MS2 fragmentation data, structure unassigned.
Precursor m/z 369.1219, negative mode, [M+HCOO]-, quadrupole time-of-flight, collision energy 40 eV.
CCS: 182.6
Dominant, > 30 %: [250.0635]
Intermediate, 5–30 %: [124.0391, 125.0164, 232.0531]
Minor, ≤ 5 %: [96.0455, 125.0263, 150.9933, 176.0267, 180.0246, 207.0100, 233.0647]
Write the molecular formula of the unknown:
C16H21ClN2O3
Functional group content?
amide, alcohol, benzene ring, piperidine, aryl chloride
Predicted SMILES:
CNC(=O)CC1(O)CCCN(C(=O)c2ccc(Cl)cc2C)C1
State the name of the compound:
2-[1-(4-chloro-2-methylbenzoyl)-3-hydroxypiperidin-3-yl]-N-methylacetamide
